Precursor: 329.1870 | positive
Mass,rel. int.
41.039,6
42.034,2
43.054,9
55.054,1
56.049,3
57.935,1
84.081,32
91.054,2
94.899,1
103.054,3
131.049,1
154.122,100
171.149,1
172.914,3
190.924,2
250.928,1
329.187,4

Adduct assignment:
[M+H-H2O]+
Possible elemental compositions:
C12H23F5N6 (-0.4 ppm), C10H28FN6O4P (+2.7 ppm), C19H26N2O4 (+3.0 ppm); 20 CHNOPSFCl formulas within 5 ppm
What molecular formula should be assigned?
C19H26N2O4
Fragment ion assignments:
154.122 C9H16NO+, 84.081 C5H10N+, 43.054 C3H7+
The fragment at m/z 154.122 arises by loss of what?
C10H9NO2
Best-matching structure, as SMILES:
CC(C)C(=O)NC1CCCN(C(=O)CCc2ccccc2C(=O)O)C1
Instrument:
Orbitrap ID-X, MSn scans merged into one pseudo-MS2
Energy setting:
stepped or merged NCE 20/30/40/60
